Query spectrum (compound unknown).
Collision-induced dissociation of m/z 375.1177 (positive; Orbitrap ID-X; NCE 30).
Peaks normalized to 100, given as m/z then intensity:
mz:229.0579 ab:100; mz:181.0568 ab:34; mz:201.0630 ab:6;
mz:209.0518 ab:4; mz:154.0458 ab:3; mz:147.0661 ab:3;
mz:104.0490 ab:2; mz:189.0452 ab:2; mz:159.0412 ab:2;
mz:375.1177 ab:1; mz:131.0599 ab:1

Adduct [M+H]+ -> M = 375.1177 - 1.0073 = 374.1104 Da
Formula: C17H13F3N6O, +0.3 ppm, RDBE 13 (one of 67 candidates at 5 ppm).
With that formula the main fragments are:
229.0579 C10H8F3N2O+, loss of C7H6N4
209.0518 C10H7F2N2O+, loss of C7H7FN4
201.0630 C9H8F3N2+, loss of C8H6N4O
181.0568 C9H7F2N2+, loss of C8H7FN4O
154.0458 C8H6F2N+, loss of C9H8FN5O
Cleaved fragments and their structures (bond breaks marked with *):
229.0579 *CC(=O)NN=Cc1ccccc1C(F)(F)F
All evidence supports C17H13F3N6O with the connectivity O=C(Cn1nnc(-c2ccccc2)n1)NN=Cc1ccccc1C(F)(F)F.
A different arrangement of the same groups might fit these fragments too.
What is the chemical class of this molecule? Organoheterocyclic compounds > Azoles > Tetrazoles
